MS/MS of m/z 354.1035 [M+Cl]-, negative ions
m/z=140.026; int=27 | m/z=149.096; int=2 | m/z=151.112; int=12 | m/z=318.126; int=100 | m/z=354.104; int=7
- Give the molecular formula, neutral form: C18H22ClNO2
- Fragmentation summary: 318.126 C18H21ClNO2-
- Which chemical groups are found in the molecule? amide; ketone; benzene ring; aryl chloride
- Compound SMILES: Cc1c(Cl)cccc1NC(=O)C12CCC(C)(C(=O)C1)C2(C)C
- Which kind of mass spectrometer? Orbitrap ID-X
- Collision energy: NCE 15/20/60 merged
